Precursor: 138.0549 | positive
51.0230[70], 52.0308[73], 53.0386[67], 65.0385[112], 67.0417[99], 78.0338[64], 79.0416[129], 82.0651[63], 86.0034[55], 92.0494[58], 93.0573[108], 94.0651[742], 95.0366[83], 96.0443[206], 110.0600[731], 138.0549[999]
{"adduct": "[M]+", "formula": "C7H8NO2+", "class": "Pyridines and derivatives / Pyridinecarboxylic acids and derivatives", "groups": "carboxylic acid, pyridine", "name": "Trigonelline", "smiles": "C[n+]1cccc(C(=O)O)c1", "reported_from": "Coffea arabica, Schumanniophyton magnificum, Pisum sativum, Trigonella foenum-graecum and others", "instrument": "Orbitrap ID-X, MSn scans merged into one pseudo-MS2", "collision_energy": "stepped or merged NCE 20/40/45/60"}
